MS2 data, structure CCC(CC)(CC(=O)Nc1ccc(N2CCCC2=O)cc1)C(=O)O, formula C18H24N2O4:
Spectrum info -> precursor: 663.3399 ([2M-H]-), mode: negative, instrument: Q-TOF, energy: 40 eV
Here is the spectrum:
Dominant: 331.1663. Intermediate: 155.0712 / 175.0874. Minor: 287.1769 / 313.1549.
CCS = 250.7
